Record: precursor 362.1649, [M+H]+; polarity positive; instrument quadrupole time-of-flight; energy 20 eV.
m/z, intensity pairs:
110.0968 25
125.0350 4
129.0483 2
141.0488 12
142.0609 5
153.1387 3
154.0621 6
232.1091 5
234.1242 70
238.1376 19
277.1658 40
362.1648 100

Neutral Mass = 361.1572
Precursor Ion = C17H24N5O2S+
Fragments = 277.1658 C14H21N4O2+; 238.1376 C12H20N3S+; 234.1242 C12H16N3O2+; 141.0488 C6H9N2S+; 110.0968 C7H12N+
Formula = C17H23N5O2S
Rdbe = 9
Groups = amide, phenol, tertiary amine, piperidine, pyrazole, thiazole
Smiles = Cc1n[nH]c(C(=O)N2CCC3(CC2)CC3N(C)Cc2nccs2)c1O
